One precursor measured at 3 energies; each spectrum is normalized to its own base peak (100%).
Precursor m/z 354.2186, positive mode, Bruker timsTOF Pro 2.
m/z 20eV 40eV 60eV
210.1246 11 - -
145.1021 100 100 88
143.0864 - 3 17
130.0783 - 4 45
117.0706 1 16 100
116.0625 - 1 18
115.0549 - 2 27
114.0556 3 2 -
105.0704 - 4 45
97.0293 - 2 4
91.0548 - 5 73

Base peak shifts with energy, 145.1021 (C11H13+) first, then 117.0706 (C9H9+) at the top of the ramp.
{"adduct": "[M+H]+", "fragments": "210.1246 C10H16N3O2+; 145.1021 C11H13+; 143.0864 C11H11+; 130.0783 C10H10+; 117.0706 C9H9+; 116.0625 C9H8+; 115.0549 C9H7+; 105.0704 C8H9+", "formula": "C21H27N3O2", "smiles": "CC1(C)CC(NCC2CCOC2c2nc(C3CC3)no2)c2ccccc21"}
